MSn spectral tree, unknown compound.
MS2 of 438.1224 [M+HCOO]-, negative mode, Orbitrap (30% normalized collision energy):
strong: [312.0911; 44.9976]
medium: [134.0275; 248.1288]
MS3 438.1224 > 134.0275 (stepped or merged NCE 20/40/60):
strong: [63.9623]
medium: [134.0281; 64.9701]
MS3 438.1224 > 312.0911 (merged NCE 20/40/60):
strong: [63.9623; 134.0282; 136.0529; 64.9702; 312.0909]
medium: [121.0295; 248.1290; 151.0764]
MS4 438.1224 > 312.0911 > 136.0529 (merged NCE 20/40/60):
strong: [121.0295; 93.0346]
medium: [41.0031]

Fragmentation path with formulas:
C20H24NO8S- -(C16H16O6)-> C4H8NO2S-
C20H24NO8S- -(C6H6O3)-> C14H18NO5S- -(C6H10NO3S)-> C8H8O2-
What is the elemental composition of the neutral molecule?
C19H23NO6S
Assigned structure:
COc1ccc(CC(=O)N2CCC(S(=O)(=O)Cc3ccco3)C2)cc1OC
